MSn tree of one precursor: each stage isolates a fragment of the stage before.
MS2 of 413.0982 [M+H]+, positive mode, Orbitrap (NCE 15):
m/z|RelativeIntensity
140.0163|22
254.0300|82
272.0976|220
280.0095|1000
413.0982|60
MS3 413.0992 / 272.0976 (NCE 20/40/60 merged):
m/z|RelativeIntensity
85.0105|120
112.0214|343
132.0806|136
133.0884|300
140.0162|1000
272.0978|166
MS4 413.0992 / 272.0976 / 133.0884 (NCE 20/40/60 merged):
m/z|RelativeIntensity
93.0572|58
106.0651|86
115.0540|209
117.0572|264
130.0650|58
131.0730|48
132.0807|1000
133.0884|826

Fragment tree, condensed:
C21H21N2O3S2+, minus C6H5O2S gives C15H16N2OS+, minus C6H5NOS gives C9H11N+
{"formula": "C21H20N2O3S2", "smiles": "CN(c1ccsc1C(=O)Nc1ccc2c(c1)CCC2)S(=O)(=O)c1ccccc1"}
